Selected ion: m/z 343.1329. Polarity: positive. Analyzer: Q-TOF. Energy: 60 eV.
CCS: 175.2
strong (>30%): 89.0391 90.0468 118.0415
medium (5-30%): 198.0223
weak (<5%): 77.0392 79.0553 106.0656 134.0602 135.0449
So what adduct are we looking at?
[M+H]+
What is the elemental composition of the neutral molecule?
C15H22N2O5S
Annotated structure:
COCC1CN(C(=O)c2cccc(CS(N)(=O)=O)c2)CC(C)O1
